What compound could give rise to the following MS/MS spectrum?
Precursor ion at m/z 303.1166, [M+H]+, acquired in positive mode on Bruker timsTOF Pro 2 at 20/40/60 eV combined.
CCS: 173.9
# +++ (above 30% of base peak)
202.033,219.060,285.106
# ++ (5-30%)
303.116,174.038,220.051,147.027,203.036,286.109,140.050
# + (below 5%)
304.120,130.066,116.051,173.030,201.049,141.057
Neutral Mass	302.1089
Precursor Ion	C16H19N2O2S+
Fragments	285.106 C16H17N2OS+; 219.060 C11H11N2OS+; 202.033 C11H8NOS+; 201.049 C11H9N2S+; 174.038 C10H8NS+; 173.030 C10H7NS+
Formula	C16H18N2O2S
Groups	amide; alcohol; benzene ring; thiazole
Smiles	Cc1ccccc1-c1nc(C(=O)NC2CCC(O)C2)cs1
